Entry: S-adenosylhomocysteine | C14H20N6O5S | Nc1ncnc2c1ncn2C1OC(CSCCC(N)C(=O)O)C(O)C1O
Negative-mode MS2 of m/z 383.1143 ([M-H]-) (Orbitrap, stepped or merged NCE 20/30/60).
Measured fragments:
[
    mass:74.9906 height:31
    mass:86.9906 height:34
    mass:107.0359 height:54
    mass:134.0468 height:1000
    mass:176.0383 height:32
    mass:188.0382 height:62
    mass:248.0589 height:62
    mass:383.1123 height:383
]
